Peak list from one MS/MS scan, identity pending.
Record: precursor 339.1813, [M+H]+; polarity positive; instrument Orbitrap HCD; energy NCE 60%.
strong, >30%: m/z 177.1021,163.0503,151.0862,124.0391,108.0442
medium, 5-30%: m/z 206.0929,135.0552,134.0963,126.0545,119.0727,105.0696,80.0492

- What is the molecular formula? C19H22N4O2
- Structure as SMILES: CNC(=O)c1ccc(C(=O)N2CCN(C)CC2c2ccccc2)cn1
